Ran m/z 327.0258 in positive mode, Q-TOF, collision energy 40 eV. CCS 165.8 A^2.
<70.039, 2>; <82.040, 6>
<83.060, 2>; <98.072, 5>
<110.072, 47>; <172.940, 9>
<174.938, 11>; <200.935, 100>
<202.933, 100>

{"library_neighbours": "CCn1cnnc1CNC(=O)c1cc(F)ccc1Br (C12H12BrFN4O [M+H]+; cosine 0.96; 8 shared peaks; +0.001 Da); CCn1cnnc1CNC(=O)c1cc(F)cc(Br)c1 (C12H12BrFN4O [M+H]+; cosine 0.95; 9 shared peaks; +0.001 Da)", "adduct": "[M+H]+", "formula": "C12H12BrFN4O", "smiles": "CCn1cnnc1CNC(=O)c1cc(Br)ccc1F"}
